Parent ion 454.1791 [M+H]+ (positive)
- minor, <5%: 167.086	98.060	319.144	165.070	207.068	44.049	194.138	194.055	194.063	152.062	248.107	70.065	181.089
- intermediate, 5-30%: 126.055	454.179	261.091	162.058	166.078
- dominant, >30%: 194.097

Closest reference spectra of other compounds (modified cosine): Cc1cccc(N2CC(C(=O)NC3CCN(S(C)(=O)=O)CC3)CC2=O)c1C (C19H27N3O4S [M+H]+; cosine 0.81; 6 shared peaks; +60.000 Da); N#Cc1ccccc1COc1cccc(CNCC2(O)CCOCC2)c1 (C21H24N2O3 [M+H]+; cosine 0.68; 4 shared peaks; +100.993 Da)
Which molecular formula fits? C24H27N3O4S
What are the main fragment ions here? 261.091 C10H17N2O4S+; 194.097 C14H12N+; 167.086 C13H11+; 166.078 C13H10+; 162.058 C6H12NO2S+; 126.055 C6H8NO2+
Which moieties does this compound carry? amide; lactam; sulfone; tertiary amine; benzene ring
Give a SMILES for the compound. O=C(NCCN1CCS(=O)(=O)CC1)C1CC(=O)N(c2ccc3c(c2)Cc2ccccc2-3)C1
MS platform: Orbitrap ID-X
CE: NCE 20/30/60 merged
